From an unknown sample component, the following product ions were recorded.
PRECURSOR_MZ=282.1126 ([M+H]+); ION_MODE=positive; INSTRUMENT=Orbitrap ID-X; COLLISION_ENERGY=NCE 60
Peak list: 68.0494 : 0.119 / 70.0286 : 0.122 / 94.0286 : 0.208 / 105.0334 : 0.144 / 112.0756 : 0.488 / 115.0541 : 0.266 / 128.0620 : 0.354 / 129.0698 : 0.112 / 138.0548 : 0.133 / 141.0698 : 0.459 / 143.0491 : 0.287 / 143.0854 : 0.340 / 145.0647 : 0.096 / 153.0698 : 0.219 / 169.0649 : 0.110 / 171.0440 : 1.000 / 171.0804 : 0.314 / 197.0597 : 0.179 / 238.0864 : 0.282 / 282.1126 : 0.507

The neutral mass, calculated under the [M+H]+ assumption, is 282.1126 - 1.0073 = 281.1053 Da.
Q: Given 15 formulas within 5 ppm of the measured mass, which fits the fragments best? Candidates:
C8H17FN5O3P +0.1 ppm, 97%
C17H15NO3 +0.5 ppm, 100%
C11H16N5O2P +4.1 ppm, 100%
Tie-break: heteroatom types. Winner C17H15NO3 (+0.5 ppm, RDBE 11); runner-up C11H16N5O2P needs more element kinds.
Key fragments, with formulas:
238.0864 C15H12NO2+, loss of C2H4O
197.0597 C13H9O2+, loss of C4H7NO
169.0649 C12H9O+, loss of C5H7NO2
153.0698 C12H9+, loss of C5H7NO3
70.0286 C3H4NO+, loss of C14H12O2
68.0494 C4H6N+, loss of C13H10O3
Fragment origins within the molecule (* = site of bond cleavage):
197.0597 *c1cc(=O)c2ccc3ccccc3c2o1
Solution: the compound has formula C17H15NO3 and SMILES O=c1cc(N2CCOCC2)oc2c1ccc1ccccc12.
